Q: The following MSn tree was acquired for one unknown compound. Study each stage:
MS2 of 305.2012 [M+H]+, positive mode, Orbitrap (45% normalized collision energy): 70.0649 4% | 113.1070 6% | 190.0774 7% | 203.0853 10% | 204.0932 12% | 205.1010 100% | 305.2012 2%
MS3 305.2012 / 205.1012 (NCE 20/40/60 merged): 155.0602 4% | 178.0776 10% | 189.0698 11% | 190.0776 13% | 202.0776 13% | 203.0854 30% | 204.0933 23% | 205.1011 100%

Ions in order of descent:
C21H25N2+, minus C5H12N2 gives C16H13+
formula: C21H24N2
smiles: CN1CCN(CC2c3ccccc3C=Cc3ccccc32)CC1
